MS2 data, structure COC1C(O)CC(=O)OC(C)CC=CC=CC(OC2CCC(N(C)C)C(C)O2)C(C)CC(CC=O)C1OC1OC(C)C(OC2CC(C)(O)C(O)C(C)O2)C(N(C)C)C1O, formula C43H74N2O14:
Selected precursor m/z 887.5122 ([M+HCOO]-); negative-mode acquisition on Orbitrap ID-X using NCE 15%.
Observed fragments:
73.0291 21
117.0553 47
161.0814 100
488.3004 26
